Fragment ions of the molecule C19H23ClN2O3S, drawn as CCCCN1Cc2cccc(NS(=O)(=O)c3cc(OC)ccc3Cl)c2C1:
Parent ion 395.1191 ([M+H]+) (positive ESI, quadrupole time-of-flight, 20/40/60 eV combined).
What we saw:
mz <- c(91.0546, 106.0656, 107.0732, 116.0504, 117.0575, 118.0656, 119.0734, 132.0687, 133.0766, 144.0812, 147.0924, 189.1393, 190.1473, 224.1071, 395.1204)
intensity <- c(4, 6, 3, 3, 2, 8, 17, 5, 100, 3, 10, 2, 38, 3, 68)
